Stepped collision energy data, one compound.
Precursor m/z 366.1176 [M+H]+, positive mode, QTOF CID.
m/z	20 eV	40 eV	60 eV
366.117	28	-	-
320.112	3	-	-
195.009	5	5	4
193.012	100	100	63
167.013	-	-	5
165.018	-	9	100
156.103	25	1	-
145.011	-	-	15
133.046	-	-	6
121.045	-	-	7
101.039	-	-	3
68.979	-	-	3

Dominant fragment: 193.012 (C10H6FOS+) at low energy, 165.018 (C8H5O4+) at high energy.
{"fragments": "193.012 C10H6FOS+, 165.018 C8H5O4+, 156.103 C8H14NO2+", "formula": "C18H20FNO4S", "smiles": "COCC1(C(=O)O)CCN(C(=O)c2sc3cc(F)ccc3c2C)CC1"}
